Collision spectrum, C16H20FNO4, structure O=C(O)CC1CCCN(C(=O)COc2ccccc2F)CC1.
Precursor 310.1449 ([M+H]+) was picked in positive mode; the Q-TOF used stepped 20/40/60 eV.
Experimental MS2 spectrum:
s, > 30 %: 310.1462 [C16H21FNO4+], 264.1407 [C15H19FNO2+], 140.1077 [C8H14NO+]
m, 5–30 %: 142.0872 [C7H12NO2+], 292.1356 [C16H19FNO3+], 98.0970 [C6H12N+], 96.0815 [C6H10N+], 156.1024 [C8H14NO2+], 152.1077, 125.0404 [C7H6FO+], 154.1233 [C9H16NO+], 97.0462 [C6H6F+], 82.0656 [C5H8N+]
w, ≤ 5 %: 124.1125 [C8H14N+], 184.0975, 112.1130 [C7H14N+], 138.0922, 81.0708 [C6H9+]
